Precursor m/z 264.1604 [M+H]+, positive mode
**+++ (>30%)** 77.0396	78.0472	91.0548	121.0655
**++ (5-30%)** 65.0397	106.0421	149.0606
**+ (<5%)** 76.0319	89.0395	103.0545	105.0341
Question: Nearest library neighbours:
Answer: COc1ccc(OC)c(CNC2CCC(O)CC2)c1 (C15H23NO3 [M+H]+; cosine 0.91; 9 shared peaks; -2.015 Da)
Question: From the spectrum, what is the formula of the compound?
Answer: C15H21NO3
Question: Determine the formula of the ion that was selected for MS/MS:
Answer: C15H22NO3+
Question: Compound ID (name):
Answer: 4-methoxy-N-[(1R,2S)-2-(methoxymethyl)cyclobutyl]-2-methylbenzamide
Question: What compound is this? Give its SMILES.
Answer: COCC1CCC1NC(=O)c1ccc(OC)cc1C
Question: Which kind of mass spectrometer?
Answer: Bruker timsTOF Pro 2
Question: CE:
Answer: 60 eV
Question: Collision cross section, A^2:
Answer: 160.5
